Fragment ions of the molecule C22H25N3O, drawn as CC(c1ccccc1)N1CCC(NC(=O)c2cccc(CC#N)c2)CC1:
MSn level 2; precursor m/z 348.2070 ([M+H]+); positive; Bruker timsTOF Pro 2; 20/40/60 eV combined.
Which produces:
77.0387 (117), 79.0543 (112), 84.0809 (156), 103.0547 (98), 105.0704 (999), 116.0500 (39), 144.0451 (84), 244.1452 (484), 348.2078 (386)
CCS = 190.1
